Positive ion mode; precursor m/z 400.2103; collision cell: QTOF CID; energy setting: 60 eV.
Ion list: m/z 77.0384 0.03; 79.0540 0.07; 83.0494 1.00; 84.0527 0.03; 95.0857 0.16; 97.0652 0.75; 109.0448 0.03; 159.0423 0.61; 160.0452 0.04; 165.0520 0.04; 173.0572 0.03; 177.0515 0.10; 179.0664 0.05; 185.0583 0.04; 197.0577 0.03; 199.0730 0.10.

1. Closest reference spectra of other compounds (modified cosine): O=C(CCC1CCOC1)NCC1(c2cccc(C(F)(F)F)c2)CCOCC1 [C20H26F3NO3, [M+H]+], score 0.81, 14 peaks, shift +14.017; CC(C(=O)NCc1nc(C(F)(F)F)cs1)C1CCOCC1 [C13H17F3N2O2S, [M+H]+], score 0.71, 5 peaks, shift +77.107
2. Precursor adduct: [M+H]+
3. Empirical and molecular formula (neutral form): C21H28F3NO3
4. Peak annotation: 177.0515 C11H7F2+; 159.0423 C8H6F3+; 97.0652 C6H9O+; 95.0857 C7H11+; 83.0494 C5H7O+
5. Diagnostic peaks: 77.0384 = phenyl
6. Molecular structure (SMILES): C1COCCC1(CNC(=O)C(C)C1CCOCC1)c1cccc(C(F)(F)F)c1
